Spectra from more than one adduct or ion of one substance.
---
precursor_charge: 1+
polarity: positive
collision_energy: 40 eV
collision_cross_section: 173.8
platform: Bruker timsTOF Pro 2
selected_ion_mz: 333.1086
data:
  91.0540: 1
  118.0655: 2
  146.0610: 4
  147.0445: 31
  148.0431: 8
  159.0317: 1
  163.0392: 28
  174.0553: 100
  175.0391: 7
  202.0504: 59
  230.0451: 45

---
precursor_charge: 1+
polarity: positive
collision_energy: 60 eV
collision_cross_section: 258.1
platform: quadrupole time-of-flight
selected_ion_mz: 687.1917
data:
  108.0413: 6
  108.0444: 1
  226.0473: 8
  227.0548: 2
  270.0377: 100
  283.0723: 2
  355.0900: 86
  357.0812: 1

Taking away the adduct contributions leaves 332.1013 from 333.1086 as [M+H]+; 332.1012 from 687.1917 as [2M+Na]+.
1. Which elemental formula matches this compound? C16H16N2O6
2. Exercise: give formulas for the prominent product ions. from the [2M+Na]+ precursor, 355.0900 C16H16N2NaO6+; 226.0473 C11H9NNaO3+; 108.0413 C4H7NNaO+
3. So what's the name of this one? 3-{1-[5-(2,3-dihydro-1,4-benzodioxin-6-yl)-1,3-oxazol-4-yl]-N-methylformamido}propanoic acid
4. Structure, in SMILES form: CN(CCC(=O)O)C(=O)c1ncoc1-c1ccc2c(c1)OCCO2
